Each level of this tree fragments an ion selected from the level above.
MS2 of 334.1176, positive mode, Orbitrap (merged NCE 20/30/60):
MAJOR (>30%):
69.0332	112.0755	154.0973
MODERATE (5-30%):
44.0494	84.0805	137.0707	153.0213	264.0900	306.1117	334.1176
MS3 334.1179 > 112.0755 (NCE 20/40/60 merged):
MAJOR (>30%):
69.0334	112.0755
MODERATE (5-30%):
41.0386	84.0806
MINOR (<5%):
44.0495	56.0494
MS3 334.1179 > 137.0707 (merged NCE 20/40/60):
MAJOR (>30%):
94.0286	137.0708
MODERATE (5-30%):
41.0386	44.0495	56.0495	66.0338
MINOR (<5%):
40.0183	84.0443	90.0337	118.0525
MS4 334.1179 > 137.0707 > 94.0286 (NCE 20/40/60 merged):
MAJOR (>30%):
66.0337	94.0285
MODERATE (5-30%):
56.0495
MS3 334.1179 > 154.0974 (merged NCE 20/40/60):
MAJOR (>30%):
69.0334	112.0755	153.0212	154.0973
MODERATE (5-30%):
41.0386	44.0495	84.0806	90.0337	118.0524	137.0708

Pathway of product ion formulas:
C14H17ClN7O+ -(C8H7ClN6)-> C6H10NO+
What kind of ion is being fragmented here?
[M+H]+
Which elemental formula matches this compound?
C14H16ClN7O
Proposed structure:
O=C(CCCn1cnnn1)NCCn1cnc2cc(Cl)ccc21
